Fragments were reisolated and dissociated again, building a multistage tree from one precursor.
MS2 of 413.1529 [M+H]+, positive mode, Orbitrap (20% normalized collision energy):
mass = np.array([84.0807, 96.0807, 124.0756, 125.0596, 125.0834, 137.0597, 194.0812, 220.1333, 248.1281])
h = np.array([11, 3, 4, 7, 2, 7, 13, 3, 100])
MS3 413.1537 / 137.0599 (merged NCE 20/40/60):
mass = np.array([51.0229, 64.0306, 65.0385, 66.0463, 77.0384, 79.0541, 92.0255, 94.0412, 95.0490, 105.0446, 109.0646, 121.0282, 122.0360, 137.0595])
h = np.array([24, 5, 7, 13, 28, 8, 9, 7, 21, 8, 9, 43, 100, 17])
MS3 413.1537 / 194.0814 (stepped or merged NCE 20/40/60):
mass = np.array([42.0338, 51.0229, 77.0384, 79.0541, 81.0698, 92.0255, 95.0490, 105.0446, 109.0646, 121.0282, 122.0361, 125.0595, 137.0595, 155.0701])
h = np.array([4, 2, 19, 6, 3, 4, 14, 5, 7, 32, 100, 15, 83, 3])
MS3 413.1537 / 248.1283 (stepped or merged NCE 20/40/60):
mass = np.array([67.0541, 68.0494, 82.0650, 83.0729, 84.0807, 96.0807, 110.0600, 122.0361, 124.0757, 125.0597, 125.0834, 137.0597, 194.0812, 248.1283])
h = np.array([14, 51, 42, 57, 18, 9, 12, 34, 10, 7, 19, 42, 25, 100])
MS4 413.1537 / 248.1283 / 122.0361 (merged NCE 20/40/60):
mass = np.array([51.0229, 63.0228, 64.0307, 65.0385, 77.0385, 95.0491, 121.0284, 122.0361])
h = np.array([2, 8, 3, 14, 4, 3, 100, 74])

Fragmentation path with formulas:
C22H25N2O4S+, minus C14H16N2O2S gives C8H9O2+
C22H25N2O4S+, minus C12H13NOS gives C10H12NO3+
C22H25N2O4S+, minus C8H7NOS gives C14H18NO3+, minus C7H12NO gives C7H6O2+
FORMULA	C22H24N2O4S
SMILES	c1ccc(OCC(=O)N2CCC(Oc3nc4c(C)cccc4s3)CC2)c(OC)c1
